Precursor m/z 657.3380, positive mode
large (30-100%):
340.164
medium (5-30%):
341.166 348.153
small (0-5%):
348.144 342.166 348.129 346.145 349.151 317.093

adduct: [2M+Na]+
neutral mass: 317.1739
formula: C17H23N3O3
fragments: 340.164 C17H23N3NaO3+
rdbe: 8
instrument: Bruker timsTOF Pro 2
collision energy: stepped 20/40/60 eV
ccs: 262.6
